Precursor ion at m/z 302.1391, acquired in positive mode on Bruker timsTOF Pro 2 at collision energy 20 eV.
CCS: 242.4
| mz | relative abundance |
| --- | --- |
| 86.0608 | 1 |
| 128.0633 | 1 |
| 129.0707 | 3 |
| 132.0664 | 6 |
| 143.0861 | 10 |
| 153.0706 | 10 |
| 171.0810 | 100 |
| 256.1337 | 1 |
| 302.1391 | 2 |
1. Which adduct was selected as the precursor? [M+H]+
2. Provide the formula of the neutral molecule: C17H19NO4
3. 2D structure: O=C(O)C1COCCN1C(=O)C1CC12CCc1ccccc12
